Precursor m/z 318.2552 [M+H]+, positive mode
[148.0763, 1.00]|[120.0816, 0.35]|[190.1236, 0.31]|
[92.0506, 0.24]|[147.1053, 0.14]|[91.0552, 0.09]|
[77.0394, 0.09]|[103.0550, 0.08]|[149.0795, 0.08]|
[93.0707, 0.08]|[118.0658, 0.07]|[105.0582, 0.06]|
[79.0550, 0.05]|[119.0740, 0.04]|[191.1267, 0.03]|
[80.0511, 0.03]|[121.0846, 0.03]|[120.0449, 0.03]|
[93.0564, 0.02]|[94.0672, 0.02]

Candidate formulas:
C16H32FN3O2 (+0.2 ppm), C19H31N3O (+3.8 ppm), C16H35N3OS (-6.8 ppm); 6 CHNOPSFCl formulas within 10 ppm
Which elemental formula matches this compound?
C19H31N3O
Precursor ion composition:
C19H32N3O+
Main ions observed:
190.1236 C12H16NO+, 148.0763 C9H10NO+, 147.1053 C10H13N+, 120.0816 C8H10N+, 103.0550 C8H7+, 93.0707 C7H9+, 92.0506 C6H6N+, 77.0394 C6H5+
Are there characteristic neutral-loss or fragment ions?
77.0394 = phenyl
Proposed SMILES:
CCN(c1ccc(C(=O)NC2(CN(C)C)CCC2)cc1)C(C)C
What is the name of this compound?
N-{1-[(dimethylamino)methyl]cyclobutyl}-4-[ethyl(propan-2-yl)amino]benzamide
Which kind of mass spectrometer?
Bruker timsTOF Pro 2
Collision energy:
60 eV
